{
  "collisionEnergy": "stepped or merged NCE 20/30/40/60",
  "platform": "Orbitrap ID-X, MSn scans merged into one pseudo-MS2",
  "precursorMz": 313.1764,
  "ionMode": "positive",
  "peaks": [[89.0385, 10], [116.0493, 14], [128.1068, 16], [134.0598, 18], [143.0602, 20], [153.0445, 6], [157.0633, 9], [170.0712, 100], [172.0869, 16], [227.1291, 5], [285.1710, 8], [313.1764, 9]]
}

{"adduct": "[M+H]+", "formula": "C16H20N6O", "groups": "tertiary amine; benzene ring; morpholine; imidazole", "smiles": "CC1CN(Cc2cn(-c3ccc4nc[nH]c4c3)nn2)CC(C)O1"}
